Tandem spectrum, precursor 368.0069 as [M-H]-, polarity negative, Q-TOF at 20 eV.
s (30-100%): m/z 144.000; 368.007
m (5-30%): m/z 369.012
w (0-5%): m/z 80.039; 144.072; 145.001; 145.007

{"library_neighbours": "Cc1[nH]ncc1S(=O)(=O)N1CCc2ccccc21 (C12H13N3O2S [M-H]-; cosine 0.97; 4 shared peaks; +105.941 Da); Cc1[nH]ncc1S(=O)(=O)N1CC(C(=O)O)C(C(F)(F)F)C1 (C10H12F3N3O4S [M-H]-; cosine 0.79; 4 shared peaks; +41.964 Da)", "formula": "C14H16BrN3O2S", "fragments": "144.000 C4H4N2O2S-", "groups": "aniline nitrogen, sulfonamide, benzene ring, pyrazole, aryl bromide", "name": "7-bromo-3,3-dimethyl-1-[(5-methyl-1H-pyrazol-4-yl)sulfonyl]-2,3-dihydro-1H-indole", "smiles": "Cc1[nH]ncc1S(=O)(=O)N1CC(C)(C)c2cccc(Br)c21"}
